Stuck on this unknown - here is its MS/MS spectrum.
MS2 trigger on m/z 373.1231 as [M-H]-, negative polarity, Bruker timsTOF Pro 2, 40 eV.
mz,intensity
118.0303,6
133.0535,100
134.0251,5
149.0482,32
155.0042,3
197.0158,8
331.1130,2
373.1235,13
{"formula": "C19H22N2O4S", "smiles": "COc1ccc(C2CCN(S(=O)(=O)c3ccc(NC(C)=O)cc3)C2)cc1"}
